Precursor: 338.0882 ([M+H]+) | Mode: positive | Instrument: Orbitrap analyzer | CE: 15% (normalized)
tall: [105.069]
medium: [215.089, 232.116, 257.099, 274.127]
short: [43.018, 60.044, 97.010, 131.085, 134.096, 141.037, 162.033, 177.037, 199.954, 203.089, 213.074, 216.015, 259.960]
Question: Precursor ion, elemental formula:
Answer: C16H20NO3S2+
Question: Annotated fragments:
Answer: 216.015 C8H10NO2S2+; 105.069 C8H9+
Question: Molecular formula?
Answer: C16H19NO3S2
Question: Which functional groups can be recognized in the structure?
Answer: ketone, sulfonamide, benzene ring, thiophene
Question: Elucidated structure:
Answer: C(Cc1ccc(C(C)=O)s1)NS(=O)(=O)Cc1cccc(C)c1
